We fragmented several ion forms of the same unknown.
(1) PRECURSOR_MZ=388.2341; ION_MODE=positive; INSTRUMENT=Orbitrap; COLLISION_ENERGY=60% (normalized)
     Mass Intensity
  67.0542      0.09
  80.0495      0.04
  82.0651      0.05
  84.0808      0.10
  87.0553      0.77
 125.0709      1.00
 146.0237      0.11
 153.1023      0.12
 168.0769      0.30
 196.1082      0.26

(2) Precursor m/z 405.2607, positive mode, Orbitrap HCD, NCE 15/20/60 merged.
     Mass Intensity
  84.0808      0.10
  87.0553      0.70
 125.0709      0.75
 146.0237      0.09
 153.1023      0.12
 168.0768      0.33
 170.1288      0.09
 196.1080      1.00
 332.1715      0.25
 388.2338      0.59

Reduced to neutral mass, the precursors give 387.2268 from 388.2341 as [M+H]+, 387.2269 from 405.2607 as [M+NH4]+.
Top-ranked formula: C20H29N5O3
Q: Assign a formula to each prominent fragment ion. from the [M+NH4]+ precursor, 388.2338 C20H30N5O3+, 196.1080 C9H14N3O2+, 168.0768 C7H10N3O2+, 125.0709 C6H9N2O+, 87.0553 C3H7N2O+
Compound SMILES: CC(C)(C)NC(=O)c1cccc(NC(=O)N2CCC(N3CCNC3=O)CC2)c1
